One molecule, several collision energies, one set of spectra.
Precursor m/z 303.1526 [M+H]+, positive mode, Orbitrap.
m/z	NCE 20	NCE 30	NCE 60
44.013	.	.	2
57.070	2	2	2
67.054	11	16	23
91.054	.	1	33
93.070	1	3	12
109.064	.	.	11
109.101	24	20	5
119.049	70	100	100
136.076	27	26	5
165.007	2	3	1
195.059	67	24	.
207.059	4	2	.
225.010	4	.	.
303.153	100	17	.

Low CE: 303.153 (C17H23N2OS+) most intense. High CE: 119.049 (C8H7O+) most intense.
{"fragments": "195.059 C9H11N2OS+, 136.076 C8H10NO+, 119.049 C8H7O+, 109.101 C8H13+, 93.070 C7H9+, 91.054 C7H7+, 67.054 C5H7+", "formula": "C17H22N2OS", "smiles": "Cc1ccccc1C(=O)NC(=S)NCCC1=CCCCC1"}
